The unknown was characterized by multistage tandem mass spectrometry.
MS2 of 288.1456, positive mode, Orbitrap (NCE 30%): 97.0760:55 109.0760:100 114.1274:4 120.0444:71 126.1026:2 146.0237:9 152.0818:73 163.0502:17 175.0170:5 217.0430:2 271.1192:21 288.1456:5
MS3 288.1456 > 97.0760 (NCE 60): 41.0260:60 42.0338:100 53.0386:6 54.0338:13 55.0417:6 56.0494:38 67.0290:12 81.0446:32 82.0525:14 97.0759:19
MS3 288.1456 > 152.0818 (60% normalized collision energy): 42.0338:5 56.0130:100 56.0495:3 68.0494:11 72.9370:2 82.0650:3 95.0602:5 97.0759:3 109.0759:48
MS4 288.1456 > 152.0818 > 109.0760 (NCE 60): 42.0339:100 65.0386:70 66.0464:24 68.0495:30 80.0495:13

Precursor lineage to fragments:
C14H18N5O2+ -(C9H9N3O2)-> C5H9N2+
C14H18N5O2+ -(C7H8N2O)-> C7H10N3O+ -(CHNO)-> C6H9N2+
ADDUCT: [M+H]+
FORMULA: C14H17N5O2
SMILES: Cc1cc(CNC(=O)Nc2ccc(C(N)=O)cc2)n(C)n1
